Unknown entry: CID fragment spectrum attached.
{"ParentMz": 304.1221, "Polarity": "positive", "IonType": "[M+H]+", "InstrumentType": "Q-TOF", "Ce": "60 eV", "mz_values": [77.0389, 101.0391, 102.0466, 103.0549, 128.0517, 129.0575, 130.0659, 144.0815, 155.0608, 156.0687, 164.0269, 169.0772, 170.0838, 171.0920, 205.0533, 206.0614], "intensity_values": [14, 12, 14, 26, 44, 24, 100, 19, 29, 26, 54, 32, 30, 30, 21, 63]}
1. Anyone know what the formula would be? C16H18ClN3O
2. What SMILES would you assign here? Cc1nn(-c2ccc(C(=O)NCC3CC3)cc2)c(C)c1Cl
